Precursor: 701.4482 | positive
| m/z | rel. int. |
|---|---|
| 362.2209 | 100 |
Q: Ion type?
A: [2M+Na]+
Q: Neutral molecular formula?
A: C21H29N3O
Q: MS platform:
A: Bruker timsTOF Pro 2
Q: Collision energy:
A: 40 eV
Q: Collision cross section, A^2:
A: 265.6
